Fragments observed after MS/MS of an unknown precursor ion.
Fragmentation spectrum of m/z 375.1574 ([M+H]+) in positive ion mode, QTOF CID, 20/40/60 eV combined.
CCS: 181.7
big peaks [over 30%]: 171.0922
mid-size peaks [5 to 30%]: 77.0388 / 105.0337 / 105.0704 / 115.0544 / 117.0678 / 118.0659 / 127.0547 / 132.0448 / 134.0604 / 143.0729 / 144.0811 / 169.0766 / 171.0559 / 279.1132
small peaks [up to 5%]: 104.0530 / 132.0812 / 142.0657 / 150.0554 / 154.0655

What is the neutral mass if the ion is [M+H]+? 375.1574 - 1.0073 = 374.1501 Da.
My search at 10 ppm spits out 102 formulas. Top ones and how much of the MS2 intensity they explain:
C17H19FN6O3 -0.4 ppm, 95%
C18H23N4O3P -1.7 ppm, 95%
C11H20FN10O2P +2.4 ppm, 95%
C20H18N6O2 +2.7 ppm, 95%
Tie-break: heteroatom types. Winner C20H18N6O2 (+2.7 ppm, RDBE 15); runner-up C17H19FN6O3 needs more element kinds.
Observed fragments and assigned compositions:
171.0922 C11H11N2+, loss of C9H8N4O2
169.0766 C11H9N2+, loss of C9H10N4O2
144.0811 C10H10N+, loss of C10H9N5O2
143.0729 C10H9N+, loss of C10H10N5O2
134.0604 C8H8NO+, loss of C12H11N5O
132.0448 C8H6NO+, loss of C12H13N5O
118.0659 C8H8N+, loss of C12H11N5O2
105.0704 C8H9+, loss of C12H10N6O2
77.0388 C6H5+, loss of C14H14N6O2; phenyl
Substructure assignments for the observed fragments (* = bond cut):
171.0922 *Cc1ccccc1Cn1cccn1
169.0766 *Cc1ccccc1Cn1cccn1
134.0604 *C(=O)NCc1ccccc1*
132.0448 *C(=O)NCc1ccccc1*
What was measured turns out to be O=C(Cn1nnc2ccccc2c1=O)NCc1ccccc1Cn1cccn1, i.e. C20H18N6O2.
